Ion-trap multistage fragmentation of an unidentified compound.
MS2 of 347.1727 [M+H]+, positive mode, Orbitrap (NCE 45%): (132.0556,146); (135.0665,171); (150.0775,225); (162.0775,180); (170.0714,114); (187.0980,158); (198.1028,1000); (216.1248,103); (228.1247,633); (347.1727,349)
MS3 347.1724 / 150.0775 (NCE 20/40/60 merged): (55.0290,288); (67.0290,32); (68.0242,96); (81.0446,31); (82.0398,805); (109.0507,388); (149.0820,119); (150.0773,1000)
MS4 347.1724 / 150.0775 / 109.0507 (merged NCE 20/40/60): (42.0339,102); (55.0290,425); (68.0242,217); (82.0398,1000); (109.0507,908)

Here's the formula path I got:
C18H19N8+, minus C12H11N3 gives C6H8N5+, minus C2H3N gives C4H5N4+
Determine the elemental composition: C18H18N8. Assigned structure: Cc1nnc2c(N3CCC4CN(c5ccc(C#N)cn5)CC43)nccn12.
